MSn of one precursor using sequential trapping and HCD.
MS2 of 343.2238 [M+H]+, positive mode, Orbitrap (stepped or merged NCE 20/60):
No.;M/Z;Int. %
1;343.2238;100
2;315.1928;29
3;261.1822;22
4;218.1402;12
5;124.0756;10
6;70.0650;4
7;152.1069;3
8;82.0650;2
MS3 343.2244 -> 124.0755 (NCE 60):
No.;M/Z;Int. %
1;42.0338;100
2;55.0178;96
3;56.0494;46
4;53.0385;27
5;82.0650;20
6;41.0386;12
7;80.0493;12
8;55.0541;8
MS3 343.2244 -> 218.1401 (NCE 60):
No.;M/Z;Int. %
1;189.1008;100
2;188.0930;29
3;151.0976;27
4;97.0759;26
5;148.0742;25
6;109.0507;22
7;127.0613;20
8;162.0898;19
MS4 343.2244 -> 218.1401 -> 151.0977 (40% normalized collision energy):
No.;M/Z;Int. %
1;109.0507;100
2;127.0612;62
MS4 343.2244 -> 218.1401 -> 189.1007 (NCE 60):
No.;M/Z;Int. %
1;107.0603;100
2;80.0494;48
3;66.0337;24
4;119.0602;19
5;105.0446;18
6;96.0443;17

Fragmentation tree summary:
C18H27N6O+ -(C11H17N5)-> C7H10NO+
C18H27N6O+ -(C7H11NO)-> C11H16N5+ -(C2H5)-> C9H11N5+
{"formula": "C18H26N6O", "name": "1-CYCLOBUTANECARBONYL-4-{3-METHYL-5-PROPYL-[1,2,4]TRIAZOLO[4,3-A]PYRIMIDIN-7-YL}PIPERAZINE", "smiles": "C(C)Cc1cc(N2CCN(C(=O)C3CCC3)CC2)nc2nnc(C)n12"}
